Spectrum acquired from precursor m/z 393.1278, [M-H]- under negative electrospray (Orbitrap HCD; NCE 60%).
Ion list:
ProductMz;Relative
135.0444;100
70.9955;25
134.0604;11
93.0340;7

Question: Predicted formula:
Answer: C22H22N2O3S
Question: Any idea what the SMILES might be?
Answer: CC(=O)c1ccc(OCC(=O)NCc2sc(-c3ccccc3C)nc2C)cc1
